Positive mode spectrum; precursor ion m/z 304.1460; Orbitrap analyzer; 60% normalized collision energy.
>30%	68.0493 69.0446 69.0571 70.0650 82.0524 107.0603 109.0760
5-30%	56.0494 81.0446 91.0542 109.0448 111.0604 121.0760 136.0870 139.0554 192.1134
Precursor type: [M+H]+. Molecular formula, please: C16H18FN3O2. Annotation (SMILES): N1(C(=O)C(C)Oc2ccccc2F)CC(Cn2ccnc2)C1.
